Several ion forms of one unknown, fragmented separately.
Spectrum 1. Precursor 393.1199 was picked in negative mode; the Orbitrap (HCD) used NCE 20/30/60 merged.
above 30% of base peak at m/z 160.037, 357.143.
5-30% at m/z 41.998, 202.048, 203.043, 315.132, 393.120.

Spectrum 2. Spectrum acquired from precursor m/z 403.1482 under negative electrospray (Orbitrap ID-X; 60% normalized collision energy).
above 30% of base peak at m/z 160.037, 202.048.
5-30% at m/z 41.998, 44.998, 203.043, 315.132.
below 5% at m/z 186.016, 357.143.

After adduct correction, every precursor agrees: 358.1505 from 393.1199 as [M+Cl]-, 358.1500 from 403.1482 as [M+HCOO]-.
Formula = C17H21F3N2O3
Fragments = from the [M+Cl]- precursor, 357.143 C17H20F3N2O3-; 315.132 C15H18F3N2O2-; 160.037 C7H5F3N-; 41.998 CNO-
Smiles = CC(=O)Nc1cc(C(=O)NC2CCC(CO)CC2)cc(C(F)(F)F)c1
